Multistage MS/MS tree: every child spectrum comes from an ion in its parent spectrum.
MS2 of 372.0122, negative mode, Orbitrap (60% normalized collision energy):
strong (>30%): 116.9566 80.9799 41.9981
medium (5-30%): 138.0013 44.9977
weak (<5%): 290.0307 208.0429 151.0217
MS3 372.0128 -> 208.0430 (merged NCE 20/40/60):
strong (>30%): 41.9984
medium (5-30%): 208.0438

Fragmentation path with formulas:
C15H15ClNO4S2- -(C5H5ClO2S)-> C10H10NO2S-
- State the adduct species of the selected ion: [M+HCOO]-
- Which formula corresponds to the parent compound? C14H14ClNO2S2
- Molecular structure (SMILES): O=C(NCC1(O)CCCc2sccc21)c1ccc(Cl)s1
